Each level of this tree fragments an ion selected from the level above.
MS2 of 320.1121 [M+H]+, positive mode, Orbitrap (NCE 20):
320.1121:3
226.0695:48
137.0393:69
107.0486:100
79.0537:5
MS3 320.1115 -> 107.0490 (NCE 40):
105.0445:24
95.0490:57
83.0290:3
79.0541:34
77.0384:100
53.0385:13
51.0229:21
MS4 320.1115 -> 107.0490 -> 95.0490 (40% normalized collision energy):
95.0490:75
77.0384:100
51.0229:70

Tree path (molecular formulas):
C17H19FNO2S+ -(C10H12FNOS)-> C7H7O+ -(C)-> C6H7O+
Formula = C17H18FNO2S
Smiles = Cc1ccc(C(=O)N2CCSC(c3ccco3)CC2)cc1F
